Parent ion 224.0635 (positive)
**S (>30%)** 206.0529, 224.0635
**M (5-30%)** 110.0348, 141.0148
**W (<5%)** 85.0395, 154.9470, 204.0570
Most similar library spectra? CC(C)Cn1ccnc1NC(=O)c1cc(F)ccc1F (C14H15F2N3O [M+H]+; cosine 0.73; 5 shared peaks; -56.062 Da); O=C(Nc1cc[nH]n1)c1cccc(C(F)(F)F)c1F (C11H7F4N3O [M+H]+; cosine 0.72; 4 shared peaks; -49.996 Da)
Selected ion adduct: [M+H]+
Monoisotopic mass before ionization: 223.0557
Assigned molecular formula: C10H7F2N3O
Annotate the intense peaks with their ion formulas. 206.0529 C10H6F2N3+, 141.0148 C7H3F2O+, 110.0348 C4H4N3O+
Resolved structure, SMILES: O=C(Nc1ccn[nH]1)c1c(F)cccc1F
What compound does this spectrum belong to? CRAC intermediate 1
Instrument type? Orbitrap ID-X
Collision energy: NCE 20
